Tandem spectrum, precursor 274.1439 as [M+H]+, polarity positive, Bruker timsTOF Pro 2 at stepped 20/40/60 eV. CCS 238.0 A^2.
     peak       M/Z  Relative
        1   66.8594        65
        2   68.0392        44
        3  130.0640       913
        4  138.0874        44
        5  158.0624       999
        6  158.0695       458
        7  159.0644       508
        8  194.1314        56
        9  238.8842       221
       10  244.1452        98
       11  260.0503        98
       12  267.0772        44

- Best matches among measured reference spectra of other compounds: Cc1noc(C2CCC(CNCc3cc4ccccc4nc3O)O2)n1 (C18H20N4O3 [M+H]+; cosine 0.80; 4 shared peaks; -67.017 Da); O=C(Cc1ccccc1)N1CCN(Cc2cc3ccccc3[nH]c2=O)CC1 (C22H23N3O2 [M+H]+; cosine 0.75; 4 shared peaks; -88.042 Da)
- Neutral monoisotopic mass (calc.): 273.1365
- Molecular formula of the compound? C16H19NO3
- MS2 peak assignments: 158.0624 C10H8NO+; 130.0640 C9H8N+
- Name: (2-oxo-1,2-dihydroquinolin-3-yl)methyl 2-ethylbutanoate
- Structural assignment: CCC(CC)C(=O)OCc1cc2ccccc2[nH]c1=O
